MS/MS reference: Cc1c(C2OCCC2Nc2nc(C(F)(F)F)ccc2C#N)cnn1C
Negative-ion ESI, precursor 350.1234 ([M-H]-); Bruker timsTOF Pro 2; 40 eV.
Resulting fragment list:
186.029|1.00  350.124|0.65  290.067|0.35  185.033|0.20  224.043|0.18  184.031|0.17  95.061|0.13  151.011|0.13  116.025|0.08  171.017|0.08  320.113|0.07  204.036|0.07
